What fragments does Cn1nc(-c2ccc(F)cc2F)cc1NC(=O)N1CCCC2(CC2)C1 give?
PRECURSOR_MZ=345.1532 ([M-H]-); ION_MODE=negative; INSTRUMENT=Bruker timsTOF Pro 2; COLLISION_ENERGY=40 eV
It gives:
158.041: I = 4 "C10H5FN-"
193.046: I = 13
208.070: I = 27 "C10H8F2N3-"
214.042: I = 7 "C11H5FN3O-"
219.025: I = 23
234.048: I = 100 "C11H6F2N3O-"
236.064: I = 4 "C11H8F2N3O-"
345.153: I = 80 "C18H19F2N4O-"
